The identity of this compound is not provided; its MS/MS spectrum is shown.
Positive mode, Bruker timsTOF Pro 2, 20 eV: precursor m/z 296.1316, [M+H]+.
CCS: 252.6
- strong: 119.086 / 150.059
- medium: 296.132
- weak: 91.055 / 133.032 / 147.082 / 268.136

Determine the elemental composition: C15H21NO3S
Compound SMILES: Cc1ccc(C)c(CC(=O)NC2CCCS(=O)(=O)C2)c1
Any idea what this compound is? 2-(2,5-dimethylphenyl)-N-(1,1-dioxo-1lambda6-thian-3-yl)acetamide
